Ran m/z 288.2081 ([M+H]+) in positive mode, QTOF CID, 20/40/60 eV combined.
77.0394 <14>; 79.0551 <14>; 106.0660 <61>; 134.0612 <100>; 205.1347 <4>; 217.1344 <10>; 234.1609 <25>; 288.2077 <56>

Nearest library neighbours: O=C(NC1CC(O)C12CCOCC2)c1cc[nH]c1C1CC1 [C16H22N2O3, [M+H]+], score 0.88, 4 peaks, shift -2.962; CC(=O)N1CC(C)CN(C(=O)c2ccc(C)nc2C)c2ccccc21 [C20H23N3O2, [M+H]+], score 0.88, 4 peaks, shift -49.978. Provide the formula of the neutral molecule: C17H25N3O. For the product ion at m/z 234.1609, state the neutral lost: C4H6. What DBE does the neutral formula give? 7. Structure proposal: Cc1ccc(C(=O)N2CCC(NCC3CC3)CC2)c(C)n1. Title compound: N-(cyclopropylmethyl)-1-(2,6-dimethylpyridine-3-carbonyl)piperidin-4-amine.
